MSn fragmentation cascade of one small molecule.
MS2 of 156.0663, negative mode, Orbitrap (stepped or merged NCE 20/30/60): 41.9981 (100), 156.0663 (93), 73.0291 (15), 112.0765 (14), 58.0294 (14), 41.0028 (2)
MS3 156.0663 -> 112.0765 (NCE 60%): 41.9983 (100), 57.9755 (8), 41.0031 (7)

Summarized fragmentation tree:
C7H10NO3- -(CO2)-> C6H10NO-
Q: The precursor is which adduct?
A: [M-H]-
Q: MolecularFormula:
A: C7H11NO3
Q: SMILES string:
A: C(=O)(O)C(C)C1CCC(=O)N1
Q: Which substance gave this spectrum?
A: 2-(5-oxopyrrolidin-2-yl)propanoic acid
